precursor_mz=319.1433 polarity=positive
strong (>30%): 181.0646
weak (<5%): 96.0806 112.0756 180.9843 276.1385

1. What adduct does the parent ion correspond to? [M+H]+
2. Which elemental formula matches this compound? C20H18N2O2
3. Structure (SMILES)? O=C(Nc1onc2c1CCCC2)c1ccc(-c2ccccc2)cc1
4. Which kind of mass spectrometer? Orbitrap ID-X
5. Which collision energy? 30% (normalized)
